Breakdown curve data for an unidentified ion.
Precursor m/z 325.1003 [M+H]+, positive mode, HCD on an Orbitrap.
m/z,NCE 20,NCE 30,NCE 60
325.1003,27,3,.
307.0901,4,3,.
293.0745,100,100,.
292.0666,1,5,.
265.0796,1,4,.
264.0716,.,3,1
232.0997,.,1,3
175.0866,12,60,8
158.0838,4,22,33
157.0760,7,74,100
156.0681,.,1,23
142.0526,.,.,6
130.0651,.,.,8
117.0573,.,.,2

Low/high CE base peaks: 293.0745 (C17H13N2OS+) / 157.0760 (C10H9N2+).
Question: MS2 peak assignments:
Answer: 293.0745 C17H13N2OS+; 158.0838 C10H10N2+; 157.0760 C10H9N2+; 156.0681 C10H8N2+
Question: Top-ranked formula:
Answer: C18H16N2O2S
Question: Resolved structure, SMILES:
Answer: COC(=O)c1ccccc1SCc1nc2ccccc2nc1C
Question: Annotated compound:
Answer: methyl 2-{[(3-methylquinoxalin-2-yl)methyl]sulfanyl}benzoate
